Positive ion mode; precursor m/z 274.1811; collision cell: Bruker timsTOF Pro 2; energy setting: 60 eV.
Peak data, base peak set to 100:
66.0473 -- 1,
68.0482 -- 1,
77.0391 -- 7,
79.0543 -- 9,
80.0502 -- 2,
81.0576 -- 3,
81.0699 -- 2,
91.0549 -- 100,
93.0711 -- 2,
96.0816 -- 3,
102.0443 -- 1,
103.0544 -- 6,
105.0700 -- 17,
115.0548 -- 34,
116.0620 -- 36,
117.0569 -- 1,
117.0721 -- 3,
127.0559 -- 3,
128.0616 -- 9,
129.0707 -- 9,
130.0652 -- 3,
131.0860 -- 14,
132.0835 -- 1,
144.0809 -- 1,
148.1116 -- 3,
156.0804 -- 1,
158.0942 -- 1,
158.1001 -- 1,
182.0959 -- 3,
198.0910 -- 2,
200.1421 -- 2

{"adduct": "[M+H]+", "neutral_mass": "273.1729", "fragments": "116.0620 C9H8+; 115.0548 C9H7+; 91.0549 C7H7+", "diagnostic_ions": "77.0391 = phenyl", "formula": "C17H23NO2", "groups": "amide, alcohol, benzene ring, pyrrolidine", "smiles": "Cc1ccccc1C1(C(=O)N2CC(C)C(CO)C2)CC1"}
